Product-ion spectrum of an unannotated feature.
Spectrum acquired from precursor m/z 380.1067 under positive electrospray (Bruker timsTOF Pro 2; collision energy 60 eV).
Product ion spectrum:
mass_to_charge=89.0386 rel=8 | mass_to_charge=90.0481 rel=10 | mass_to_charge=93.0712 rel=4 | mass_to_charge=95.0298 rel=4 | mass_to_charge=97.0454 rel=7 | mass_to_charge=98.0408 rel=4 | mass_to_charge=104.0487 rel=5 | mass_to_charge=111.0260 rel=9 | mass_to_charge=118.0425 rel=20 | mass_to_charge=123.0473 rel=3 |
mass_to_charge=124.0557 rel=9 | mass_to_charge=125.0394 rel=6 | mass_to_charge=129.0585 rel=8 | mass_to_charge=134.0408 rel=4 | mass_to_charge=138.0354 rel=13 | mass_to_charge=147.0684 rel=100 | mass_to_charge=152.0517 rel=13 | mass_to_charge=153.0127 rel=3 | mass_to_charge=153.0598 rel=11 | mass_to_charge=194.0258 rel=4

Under [M+NH4]+, neutral M equals 380.1067 - 18.0338 = 362.0729 Da.
Of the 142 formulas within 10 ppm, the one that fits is C17H15FN2O4S (-2.2 ppm, RDBE 11).
Fragment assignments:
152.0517 C8H10NS+, loss of C9H9FN2O4
147.0684 C9H9NO+, loss of C8H10FN2O3S
138.0354 C7H5FNO+, loss of C10H14N2O3S
124.0557 C7H7FN+, loss of C10H12N2O4S
111.0260 C6H7S+, loss of C11H12FN3O4
Fragment-to-structure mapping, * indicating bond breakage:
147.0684 *c1ccc2c(c1)C(=O)NCC2
The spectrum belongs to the C17H15FN2O4S compound c12cc(S(=O)(=O)N3CCOc4ccc(F)cc43)ccc1CCNC2=O.
